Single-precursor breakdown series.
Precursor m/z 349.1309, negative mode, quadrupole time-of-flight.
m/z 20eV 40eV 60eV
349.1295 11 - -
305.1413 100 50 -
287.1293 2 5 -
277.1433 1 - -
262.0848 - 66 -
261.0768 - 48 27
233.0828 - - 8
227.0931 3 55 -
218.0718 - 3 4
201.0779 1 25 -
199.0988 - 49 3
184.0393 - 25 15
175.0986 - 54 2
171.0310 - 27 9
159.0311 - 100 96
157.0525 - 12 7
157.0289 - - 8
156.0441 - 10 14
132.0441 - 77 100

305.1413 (C18H17N4O-) dominates at low energy and 132.0441 (C8H6NO-) at high energy.
Adduct	[M-H]-
Fragments	305.1413 C18H17N4O-, 261.0768 C15H9N4O-, 227.0931 C12H11N4O-, 201.0779 C10H9N4O-, 199.0988 C11H11N4-, 175.0986 C9H11N4-, 171.0310 C8H3N4O-, 159.0311 C7H3N4O-
Formula	C19H18N4O3
Name	1-oxo-N-[1-(propan-2-yl)-1H-pyrazolo[3,4-b]pyridin-5-yl]-3,4-dihydro-1H-2-benzopyran-3-carboxamide
Smiles	CC(C)n1ncc2cc(NC(=O)C3Cc4ccccc4C(=O)O3)cnc21
